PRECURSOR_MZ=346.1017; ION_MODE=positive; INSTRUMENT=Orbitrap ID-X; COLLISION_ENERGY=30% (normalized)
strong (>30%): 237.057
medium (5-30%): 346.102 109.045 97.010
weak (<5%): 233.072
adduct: [M+H]+
formula: C17H16FN3O2S
fragments: 237.057 C10H11N3O2S+; 109.045 C7H6F+
smiles: c1ccc(CSc2c(C)cnc3c2c(=O)n(C)c(=O)n3C)c(F)c1
